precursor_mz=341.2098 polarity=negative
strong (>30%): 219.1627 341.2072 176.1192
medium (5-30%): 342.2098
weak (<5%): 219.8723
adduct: [M-H]-
neutral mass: 342.2168
candidate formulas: C18H26N6O (+0.8 ppm), C16H31N4O2P (-4.1 ppm), C12H28F2N6O3 (-5.9 ppm), C17H33ClF2O2 (+9.8 ppm); 27 CHNOPSFCl formulas within 10 ppm
formula: C18H26N6O
smiles: Cc1ccn(CC(=O)N2CC(c3nc(C(C)C)n[nH]3)C(C3CC3)C2)n1
instrument: Bruker timsTOF Pro 2
collision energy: 20/40/60 eV combined
ccs: 201.6
